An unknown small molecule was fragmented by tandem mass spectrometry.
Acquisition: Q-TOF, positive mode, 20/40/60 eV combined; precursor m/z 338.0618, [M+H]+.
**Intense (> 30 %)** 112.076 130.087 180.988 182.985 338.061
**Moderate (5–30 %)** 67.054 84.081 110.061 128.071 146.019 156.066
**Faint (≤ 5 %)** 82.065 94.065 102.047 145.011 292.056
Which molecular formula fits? C16H16ClNO3S. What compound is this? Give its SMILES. O=C(O)C1CCN(C(=O)Cc2csc3ccc(Cl)cc23)CC1.
